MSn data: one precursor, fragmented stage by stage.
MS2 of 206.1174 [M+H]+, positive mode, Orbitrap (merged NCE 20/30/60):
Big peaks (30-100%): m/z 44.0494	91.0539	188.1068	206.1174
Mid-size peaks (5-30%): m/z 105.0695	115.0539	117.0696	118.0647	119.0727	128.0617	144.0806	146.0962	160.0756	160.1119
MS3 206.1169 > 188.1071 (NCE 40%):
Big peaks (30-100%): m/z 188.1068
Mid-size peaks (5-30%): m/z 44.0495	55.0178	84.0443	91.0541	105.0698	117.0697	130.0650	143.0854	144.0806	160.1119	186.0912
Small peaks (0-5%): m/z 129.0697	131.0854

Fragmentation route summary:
C12H16NO2+ -(H2O)-> C12H14NO+
- Assigned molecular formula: C12H15NO2
- Top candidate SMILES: O=C(O)C1CNCC(c2ccccc2)C1
